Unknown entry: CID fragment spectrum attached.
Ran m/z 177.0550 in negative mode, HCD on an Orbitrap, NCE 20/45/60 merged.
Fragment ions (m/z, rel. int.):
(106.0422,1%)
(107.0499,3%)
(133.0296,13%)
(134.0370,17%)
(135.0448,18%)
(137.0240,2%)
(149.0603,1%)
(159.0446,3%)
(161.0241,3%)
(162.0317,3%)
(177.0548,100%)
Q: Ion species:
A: [M-H]-
Q: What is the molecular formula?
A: C10H10O3
Q: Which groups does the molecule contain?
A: ketone; phenol; benzene ring
Q: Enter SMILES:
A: CC(=O)C=Cc1ccc(O)c(O)c1
Q: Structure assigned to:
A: Osmundacetone
